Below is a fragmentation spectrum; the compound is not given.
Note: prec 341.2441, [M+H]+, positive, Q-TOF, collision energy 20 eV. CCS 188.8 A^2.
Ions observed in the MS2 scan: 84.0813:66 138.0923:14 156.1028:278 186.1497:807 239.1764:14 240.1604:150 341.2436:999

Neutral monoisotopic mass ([M+H]+): 341.2441 - 1.0073 = 340.2368 Da
Accurate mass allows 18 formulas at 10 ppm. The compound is C18H32N2O4 (+1.8 ppm, 4 rings plus double bonds).
Proposed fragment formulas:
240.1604 C13H22NO3+, loss of C5H11NO
186.1497 C10H20NO2+, loss of C8H13NO2
156.1028 C8H14NO2+, loss of C10H19NO2
84.0813 C5H10N+, loss of C13H23NO4; tetrahydropyridinium (piperidine type)
The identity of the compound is CC(C)(C)C(=O)NCCC(=O)N1CCC(OCC2CCCO2)CC1, formula C18H32N2O4.
Exact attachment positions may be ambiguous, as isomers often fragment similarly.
